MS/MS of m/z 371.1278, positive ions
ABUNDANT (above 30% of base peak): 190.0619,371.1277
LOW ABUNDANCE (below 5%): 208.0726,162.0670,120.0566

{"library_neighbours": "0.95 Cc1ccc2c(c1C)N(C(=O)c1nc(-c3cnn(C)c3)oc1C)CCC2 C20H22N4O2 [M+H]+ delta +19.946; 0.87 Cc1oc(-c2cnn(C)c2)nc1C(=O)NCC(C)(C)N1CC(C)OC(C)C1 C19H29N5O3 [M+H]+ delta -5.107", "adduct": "[M+H]+", "candidate_formulas": "C24H18O4 (0.0 ppm), C19H19ClN4O2 (+2.4 ppm), C13H23ClF4O5 (+9.5 ppm), C10H20F2N8OS2 (+9.6 ppm); 120 CHNOPSFCl formulas within 10 ppm", "formula": "C19H19ClN4O2", "fragments": "190.0619 C9H8N3O2+", "name": "4-chloro-3,3-dimethyl-1-[5-methyl-2-(1-methyl-1H-pyrazol-4-yl)-1,3-oxazole-4-carbonyl]-2,3-dihydro-1H-indole", "smiles": "Cc1oc(-c2cnn(C)c2)nc1C(=O)N1CC(C)(C)c2c(Cl)cccc21", "instrument": "Bruker timsTOF Pro 2", "collision_energy": "20 eV", "ccs": "190.8"}
